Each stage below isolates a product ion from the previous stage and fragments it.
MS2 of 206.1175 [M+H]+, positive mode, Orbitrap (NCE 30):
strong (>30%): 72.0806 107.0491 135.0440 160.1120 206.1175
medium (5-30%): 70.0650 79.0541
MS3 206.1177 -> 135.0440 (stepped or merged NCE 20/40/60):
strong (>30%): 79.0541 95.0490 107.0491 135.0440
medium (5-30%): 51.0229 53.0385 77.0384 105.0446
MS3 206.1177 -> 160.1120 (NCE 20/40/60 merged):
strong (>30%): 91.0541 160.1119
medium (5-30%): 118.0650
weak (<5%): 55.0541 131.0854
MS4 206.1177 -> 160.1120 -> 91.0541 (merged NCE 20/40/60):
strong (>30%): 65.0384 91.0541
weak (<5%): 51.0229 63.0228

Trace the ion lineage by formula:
C12H16NO2+ -(C4H9N)-> C8H7O2+
C12H16NO2+ -(CH2O2)-> C11H14N+ -(C4H7N)-> C7H7+
Composition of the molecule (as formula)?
C12H15NO2
SMILES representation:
OC(=O)C(c1ccccc1)N1CCCC1
